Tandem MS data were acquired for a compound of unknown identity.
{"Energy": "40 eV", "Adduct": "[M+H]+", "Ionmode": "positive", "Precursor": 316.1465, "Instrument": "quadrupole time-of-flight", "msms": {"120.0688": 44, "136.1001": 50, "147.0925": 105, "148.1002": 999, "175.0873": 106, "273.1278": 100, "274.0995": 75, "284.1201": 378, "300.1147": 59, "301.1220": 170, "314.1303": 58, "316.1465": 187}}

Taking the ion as [M+H]+, the neutral mass is 316.1465 - 1.0073 = 315.1392 Da.
Note: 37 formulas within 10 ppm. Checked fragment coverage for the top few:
C9H20ClF2N7O +2.0 ppm, 100%
C8H20F2N7O2P +2.6 ppm, 100%
C17H18FN3O2 +2.9 ppm, 100%
C9H22FN5O4S +5.0 ppm, 100%
Coverage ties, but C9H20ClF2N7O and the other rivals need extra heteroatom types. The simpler C17H18FN3O2 is right (+2.9 ppm; RDBE 10).
Peak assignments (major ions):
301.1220 C16H16FN3O2+, loss of a methyl radical (CH3)
300.1147 C16H15FN3O2+, loss of CH4
284.1201 C16H15FN3O+, loss of methanol (CH4O)
274.0995 C14H13FN3O2+, loss of C3H6
120.0688 C7H8N2+, loss of C10H11FNO2
Substructures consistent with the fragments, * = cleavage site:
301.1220 *Oc1cc(F)ccc1NC(=O)c1ccc(N2CCCC2)nc1
300.1147 *Oc1cc(F)ccc1NC(=O)c1ccc(N2CCCC2)nc1
284.1201 *c1cc(F)ccc1NC(=O)c1ccc(N2CCCC2)nc1
It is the C17H18FN3O2 compound drawn as COc1cc(F)ccc1NC(=O)c1ccc(N2CCCC2)nc1.
